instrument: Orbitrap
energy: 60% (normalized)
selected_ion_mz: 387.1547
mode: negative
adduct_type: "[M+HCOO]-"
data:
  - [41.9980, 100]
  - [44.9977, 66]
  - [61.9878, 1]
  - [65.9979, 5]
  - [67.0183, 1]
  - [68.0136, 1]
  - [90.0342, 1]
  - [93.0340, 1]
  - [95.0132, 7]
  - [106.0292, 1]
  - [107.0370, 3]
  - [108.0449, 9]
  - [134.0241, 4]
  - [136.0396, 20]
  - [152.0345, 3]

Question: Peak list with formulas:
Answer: 136.0396 C7H6NO2-, 108.0449 C6H6NO-, 95.0132 C5H3O2-, 44.9977 CHO2-, 41.9980 CNO-
Question: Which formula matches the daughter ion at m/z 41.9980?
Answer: CNO-
Question: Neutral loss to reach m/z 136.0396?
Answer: C13H17NO4
Question: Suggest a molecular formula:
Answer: C19H22N2O4
Question: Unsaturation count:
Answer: 10
Question: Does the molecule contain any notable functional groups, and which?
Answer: alcohol, urea, benzene ring
Question: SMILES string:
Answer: CC(O)(CCc1ccccc1)CNC(=O)Nc1ccc2c(c1)OCO2
